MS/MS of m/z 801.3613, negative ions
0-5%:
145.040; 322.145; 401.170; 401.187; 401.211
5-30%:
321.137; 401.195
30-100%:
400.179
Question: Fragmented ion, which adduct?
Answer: [2M-H]-
Question: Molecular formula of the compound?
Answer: C23H23N5O2
Question: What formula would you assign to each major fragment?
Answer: 400.179 C23H22N5O2-; 321.137 C18H17N4O2-
Question: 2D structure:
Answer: O=C(NCc1cccc(NC(=O)c2ccncc2)c1)c1ccc(NCC2CC2)nc1
Question: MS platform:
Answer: Bruker timsTOF Pro 2
Question: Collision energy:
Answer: 60 eV
Question: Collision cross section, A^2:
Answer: 275.4
